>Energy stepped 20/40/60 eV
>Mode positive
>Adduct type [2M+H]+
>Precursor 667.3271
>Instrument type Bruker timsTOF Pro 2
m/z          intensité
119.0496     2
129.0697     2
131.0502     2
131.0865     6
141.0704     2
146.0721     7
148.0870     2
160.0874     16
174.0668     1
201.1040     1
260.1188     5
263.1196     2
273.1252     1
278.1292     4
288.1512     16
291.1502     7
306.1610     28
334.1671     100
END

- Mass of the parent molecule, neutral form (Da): 333.1590
- Formula: C19H19N5O
- Fragment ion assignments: 334.1671 C19H20N5O+, 131.0865 C10H11+
- Name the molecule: 1'-[1-(4-methylphenyl)-1H-1,2,3,4-tetrazol-5-yl]-3H-spiro[2-benzofuran-1,3'-pyrrolidine]
- Please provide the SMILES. c1cc(-n2nnnc2N2CCC3(C2)OCc2ccccc23)ccc1C
